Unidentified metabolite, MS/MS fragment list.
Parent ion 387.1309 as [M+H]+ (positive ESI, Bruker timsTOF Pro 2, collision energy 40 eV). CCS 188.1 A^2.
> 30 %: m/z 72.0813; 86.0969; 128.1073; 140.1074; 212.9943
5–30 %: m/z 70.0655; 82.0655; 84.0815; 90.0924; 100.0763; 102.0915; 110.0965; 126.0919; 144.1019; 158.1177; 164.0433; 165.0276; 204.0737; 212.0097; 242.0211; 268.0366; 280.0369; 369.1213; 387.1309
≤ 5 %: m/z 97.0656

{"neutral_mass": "386.1236", "precursor_ion": "C13H22F3N4O4S+", "formula": "C13H21F3N4O4S", "groups": "alcohol; tertiary amine; sulfonamide; morpholine; pyrazole; trifluoromethyl", "smiles": "CC1COCC(CO)(CNS(=O)(=O)c2cc(C(F)(F)F)nn2C)N1C"}
